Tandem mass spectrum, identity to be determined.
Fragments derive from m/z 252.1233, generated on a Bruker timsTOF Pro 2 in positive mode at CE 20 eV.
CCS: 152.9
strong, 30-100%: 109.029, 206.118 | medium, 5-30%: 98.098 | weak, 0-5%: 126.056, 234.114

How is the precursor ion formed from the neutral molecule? [M+H]+. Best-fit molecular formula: C13H17NO4. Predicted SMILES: Cc1ccc(C(=O)NC2(C(=O)O)CCCCC2)o1.
